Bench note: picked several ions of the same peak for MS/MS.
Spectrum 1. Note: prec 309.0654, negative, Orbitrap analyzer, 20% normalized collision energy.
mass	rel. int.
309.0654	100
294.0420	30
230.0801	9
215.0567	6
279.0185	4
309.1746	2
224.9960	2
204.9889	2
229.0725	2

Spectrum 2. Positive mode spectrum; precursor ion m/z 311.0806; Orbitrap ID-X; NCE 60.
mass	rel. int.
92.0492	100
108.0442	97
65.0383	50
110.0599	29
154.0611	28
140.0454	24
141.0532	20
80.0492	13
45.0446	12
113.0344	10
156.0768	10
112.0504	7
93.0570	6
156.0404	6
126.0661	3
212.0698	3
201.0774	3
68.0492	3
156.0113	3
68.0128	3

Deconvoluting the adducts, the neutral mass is 310.0727 from 309.0654 as [M-H]-; 310.0733 from 311.0806 as [M+H]+.
Q: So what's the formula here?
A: C12H14N4O4S
Q: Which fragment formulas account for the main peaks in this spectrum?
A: from the [M+H]+ precursor, 156.0768 C6H10N3O2+, 154.0611 C6H8N3O2+, 141.0532 C5H7N3O2+, 140.0454 C5H6N3O2+, 92.0492 C6H6N+
Q: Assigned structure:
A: COc1ncnc(NS(=O)(=O)c2ccc(N)cc2)c1OC
Q: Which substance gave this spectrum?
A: Sulfadoxine
